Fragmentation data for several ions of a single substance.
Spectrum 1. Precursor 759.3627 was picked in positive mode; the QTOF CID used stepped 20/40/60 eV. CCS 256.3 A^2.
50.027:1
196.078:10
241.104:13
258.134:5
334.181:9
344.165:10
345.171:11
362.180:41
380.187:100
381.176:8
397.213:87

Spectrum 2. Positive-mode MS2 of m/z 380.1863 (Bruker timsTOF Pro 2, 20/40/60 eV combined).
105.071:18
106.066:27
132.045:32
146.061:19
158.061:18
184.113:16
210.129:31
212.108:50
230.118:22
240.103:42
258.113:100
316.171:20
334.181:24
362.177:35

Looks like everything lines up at 379.1777 from 759.3627 as [2M+H]+; 379.1790 from 380.1863 as [M+H]+ neutral.
formula: C23H25NO4
fragments: from the [2M+H]+ precursor, 380.187 C23H26NO4+, 344.165 C23H22NO2+, 334.181 C22H24NO2+
smiles: O=C(Nc1cccc(COCCc2ccccc2)c1)C1CC2(C1)CC2C(=O)O
name: 5-({3-[(2-phenylethoxy)methyl]phenyl}carbamoyl)spiro[2.3]hexane-1-carboxylic acid
